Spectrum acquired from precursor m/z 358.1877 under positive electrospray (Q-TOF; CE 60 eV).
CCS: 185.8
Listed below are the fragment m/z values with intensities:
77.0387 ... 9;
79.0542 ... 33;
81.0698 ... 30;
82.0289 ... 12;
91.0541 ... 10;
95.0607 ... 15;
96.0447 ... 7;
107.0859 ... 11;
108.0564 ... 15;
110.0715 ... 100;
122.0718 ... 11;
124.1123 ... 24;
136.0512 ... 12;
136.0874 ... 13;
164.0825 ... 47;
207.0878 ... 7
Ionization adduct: [M+H]+. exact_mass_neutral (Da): 357.1801. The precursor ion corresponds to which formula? C18H24N5O3+. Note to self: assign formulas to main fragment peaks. 164.0825 C8H10N3O+; 110.0715 C5H8N3+; 79.0542 C6H7+. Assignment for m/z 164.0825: C8H10N3O+. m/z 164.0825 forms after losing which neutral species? C10H14N2O2. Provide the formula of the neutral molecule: C18H23N5O3. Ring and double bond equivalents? 10. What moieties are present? lactam, imide, urea, pyrrolidine, pyrazole. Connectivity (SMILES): Cn1cc(N2CCC(N3C(=O)C4CC5CCCCC5N4C3=O)C2=O)cn1. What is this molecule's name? 2-[1-(1-methyl-1H-pyrazol-4-yl)-2-oxopyrrolidin-3-yl]-decahydro-1H-imidazo[1,5-a]indole-1,3-dione.
